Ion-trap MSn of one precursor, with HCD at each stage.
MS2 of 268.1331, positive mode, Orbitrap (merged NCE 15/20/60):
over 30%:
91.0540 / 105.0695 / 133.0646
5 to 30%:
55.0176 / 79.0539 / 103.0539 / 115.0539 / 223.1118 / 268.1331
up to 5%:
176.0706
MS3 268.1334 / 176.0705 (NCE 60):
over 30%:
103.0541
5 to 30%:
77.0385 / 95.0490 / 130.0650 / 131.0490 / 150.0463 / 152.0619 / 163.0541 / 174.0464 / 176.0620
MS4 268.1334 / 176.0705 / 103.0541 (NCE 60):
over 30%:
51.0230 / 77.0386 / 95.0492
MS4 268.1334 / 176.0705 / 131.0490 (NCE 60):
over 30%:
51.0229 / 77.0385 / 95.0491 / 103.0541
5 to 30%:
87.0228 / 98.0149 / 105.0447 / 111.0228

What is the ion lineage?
C17H18NO2+, minus C7H8 gives C10H10NO2+, minus C2H3NO2 gives C8H7+
C17H18NO2+, minus C7H8 gives C10H10NO2+, minus CH3NO gives C9H7O+
Q: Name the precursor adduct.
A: [M+H]+
Q: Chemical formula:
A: C17H17NO2
Q: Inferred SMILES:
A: O=C(NCc1ccccc1)C1OCCc2ccccc21
